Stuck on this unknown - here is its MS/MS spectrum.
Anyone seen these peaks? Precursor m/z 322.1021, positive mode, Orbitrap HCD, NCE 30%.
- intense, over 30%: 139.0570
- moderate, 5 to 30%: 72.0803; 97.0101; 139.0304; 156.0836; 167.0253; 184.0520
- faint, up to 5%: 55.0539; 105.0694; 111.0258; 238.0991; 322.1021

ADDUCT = [M+H]+
FORMULA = C17H20ClNOS
SMILES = CC(C)(CNC(=O)CCc1cccc(Cl)c1)c1ccsc1
